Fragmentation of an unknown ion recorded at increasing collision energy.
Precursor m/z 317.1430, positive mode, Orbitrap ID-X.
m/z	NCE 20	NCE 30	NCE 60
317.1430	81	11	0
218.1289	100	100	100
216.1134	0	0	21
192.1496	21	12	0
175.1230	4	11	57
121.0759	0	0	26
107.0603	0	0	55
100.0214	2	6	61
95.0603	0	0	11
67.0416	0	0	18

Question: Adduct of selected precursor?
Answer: [M+H]+
Question: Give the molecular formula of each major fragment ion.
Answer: 218.1289 C12H16N3O+, 216.1134 C12H14N3O+, 192.1496 C11H18N3+, 175.1230 C11H15N2+, 121.0759 C7H9N2+, 107.0603 C6H7N2+, 100.0214 C4H6NS+, 95.0603 C5H7N2+
Question: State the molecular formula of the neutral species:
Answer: C16H20N4OS
Question: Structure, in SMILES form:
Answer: O=C(NCC1CCN(c2ccccn2)CC1)Nc1cccs1
